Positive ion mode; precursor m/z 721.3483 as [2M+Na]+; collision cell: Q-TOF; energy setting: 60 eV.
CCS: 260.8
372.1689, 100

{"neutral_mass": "349.1790", "formula": "C21H23N3O2", "fragments": "372.1689 C21H23N3NaO2+", "smiles": "CC(C)C(=O)N1CCCCC1c1nnc(-c2ccc3ccccc3c2)o1"}
